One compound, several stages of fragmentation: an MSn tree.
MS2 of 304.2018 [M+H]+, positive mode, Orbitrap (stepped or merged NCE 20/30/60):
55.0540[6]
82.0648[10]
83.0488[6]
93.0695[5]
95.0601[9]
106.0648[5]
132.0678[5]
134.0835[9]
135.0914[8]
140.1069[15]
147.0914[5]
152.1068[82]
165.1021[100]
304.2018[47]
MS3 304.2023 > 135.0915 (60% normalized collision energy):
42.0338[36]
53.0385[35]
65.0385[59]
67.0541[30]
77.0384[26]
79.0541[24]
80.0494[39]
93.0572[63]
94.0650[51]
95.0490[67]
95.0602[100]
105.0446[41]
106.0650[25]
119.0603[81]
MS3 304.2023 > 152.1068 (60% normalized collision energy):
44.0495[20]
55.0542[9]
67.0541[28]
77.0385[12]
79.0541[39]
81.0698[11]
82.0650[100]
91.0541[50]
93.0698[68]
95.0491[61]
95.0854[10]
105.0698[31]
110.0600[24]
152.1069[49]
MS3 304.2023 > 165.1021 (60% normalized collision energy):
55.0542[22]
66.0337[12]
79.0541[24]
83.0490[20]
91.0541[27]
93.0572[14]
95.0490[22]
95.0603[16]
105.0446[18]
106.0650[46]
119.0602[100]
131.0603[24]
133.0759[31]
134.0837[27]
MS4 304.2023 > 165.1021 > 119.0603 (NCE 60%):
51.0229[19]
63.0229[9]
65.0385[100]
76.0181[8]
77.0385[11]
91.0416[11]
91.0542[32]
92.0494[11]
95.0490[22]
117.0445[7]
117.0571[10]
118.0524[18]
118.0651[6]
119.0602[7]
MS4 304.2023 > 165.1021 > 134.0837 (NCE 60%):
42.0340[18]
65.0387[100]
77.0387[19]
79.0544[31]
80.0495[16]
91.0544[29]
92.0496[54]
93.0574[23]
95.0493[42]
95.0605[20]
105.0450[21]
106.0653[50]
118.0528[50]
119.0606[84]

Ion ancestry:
C17H26N3O2+ -(C9H15NO2)-> C8H11N2+
C17H26N3O2+ -(C8H12N2O)-> C9H14NO+
C17H26N3O2+ -(C8H13NO)-> C9H13N2O+ -(C2H6O)-> C7H7N2+
C17H26N3O2+ -(C8H13NO)-> C9H13N2O+ -(CH3O)-> C8H10N2+
formula: C17H25N3O2
smiles: Cn1nccc1C1OCCC1CN1CC2CC3CC2C1C3O
